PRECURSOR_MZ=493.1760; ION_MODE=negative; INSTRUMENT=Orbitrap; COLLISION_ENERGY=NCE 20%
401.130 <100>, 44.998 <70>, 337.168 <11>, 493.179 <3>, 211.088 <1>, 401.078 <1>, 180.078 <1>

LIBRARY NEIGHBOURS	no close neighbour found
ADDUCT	[M+HCOO]-
FORMULA	C21H28N4O5S
FRAGMENTS	401.130 C19H21N4O4S-; 44.998 CHO2-
NAME	ETHYL N-({1-[4-METHYL-5-(4-METHYLPHENYL)-1,1-DIOXIDO-3-ISOTHIAZOLYL]-4-PIPERIDINYL}CARBAMOYL)GLYCINATE
SMILES	CCOC(=O)CNC(=O)NC1CCN(C2=NS(=O)(=O)C(c3ccc(C)cc3)=C2C)CC1
